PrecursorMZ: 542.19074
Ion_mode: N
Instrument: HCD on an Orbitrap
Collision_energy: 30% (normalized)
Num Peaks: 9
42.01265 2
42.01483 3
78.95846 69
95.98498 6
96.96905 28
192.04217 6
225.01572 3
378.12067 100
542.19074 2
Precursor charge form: [M-H]-. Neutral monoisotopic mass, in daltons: 543.1982. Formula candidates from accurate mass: C23H34N3O10P (-0.3 ppm), C22H30FN5O10 (+0.6 ppm), C20H36Cl2F5N5S (-1.6 ppm), C20H30ClN9O7 (+4.3 ppm); 221 CHNOPSFCl formulas within 5 ppm. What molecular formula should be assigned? C23H34N3O10P. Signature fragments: 96.96905 = dihydrogen phosphate; 78.95846 = metaphosphate. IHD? 9. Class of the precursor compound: Carboxylic acids and derivatives / Amino acids, peptides, and analogues. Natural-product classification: Amino acids and Peptides > Small peptides > Dipeptides. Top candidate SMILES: CC(C)CC(NP(=O)(O)OC1OC(C)C(O)C(O)C1O)C(=O)NC(Cc1c[nH]c2ccccc12)C(=O)O. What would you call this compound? phosphoramidon. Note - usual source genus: Streptomyces.
